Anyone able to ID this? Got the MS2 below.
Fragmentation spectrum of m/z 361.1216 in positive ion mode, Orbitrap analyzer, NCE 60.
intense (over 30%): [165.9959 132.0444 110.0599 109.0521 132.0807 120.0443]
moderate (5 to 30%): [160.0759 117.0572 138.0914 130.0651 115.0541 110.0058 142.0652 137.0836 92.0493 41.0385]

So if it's [M+H]+, the molecule itself is 361.1216 - 1.0073 = 360.1143 Da.
Accurate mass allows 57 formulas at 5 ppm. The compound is C18H20N2O4S (-0.2 ppm, 10 rings plus double bonds).
Proposed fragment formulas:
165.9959 C7H4NO2S+, loss of C11H17NO2
138.0914 C8H12NO+, loss of C10H9NO3S
137.0836 C8H11NO+, loss of C10H10NO3S
132.0444 C8H6NO+, loss of C10H15NO3S
120.0443 C7H6NO+, loss of C11H15NO3S
117.0572 C8H7N+, loss of C10H14NO4S
110.0599 C6H8NO+, loss of C12H13NO3S
110.0058 C5H4NS+, loss of C13H17NO4
109.0521 C6H7NO+, loss of C12H14NO3S
Parts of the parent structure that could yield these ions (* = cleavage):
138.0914 *Nc1ccccc1OCC
137.0836 *Nc1ccccc1OCC
110.0599 *Nc1ccccc1O*
109.0521 *Nc1ccccc1O*
Name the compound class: Benzene and substituted derivatives / Anilides
Everything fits CCOc1ccccc1NC(=O)c1ccccc1NS(=O)(=O)C1CC1, a C18H20N2O4S molecule.
